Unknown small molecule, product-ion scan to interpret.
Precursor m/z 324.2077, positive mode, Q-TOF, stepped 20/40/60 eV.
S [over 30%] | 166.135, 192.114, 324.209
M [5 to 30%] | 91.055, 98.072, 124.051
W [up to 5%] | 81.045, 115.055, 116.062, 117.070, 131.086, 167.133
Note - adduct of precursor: [M+H]+. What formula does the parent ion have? C20H26N3O+. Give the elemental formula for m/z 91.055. C7H7+. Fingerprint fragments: 91.055 = benzyl/tropylium. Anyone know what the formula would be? C20H25N3O. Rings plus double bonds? 10. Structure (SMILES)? c1(NC(=O)CC2CC2c2ccccc2)cc(C2CCCC2)nn1C.
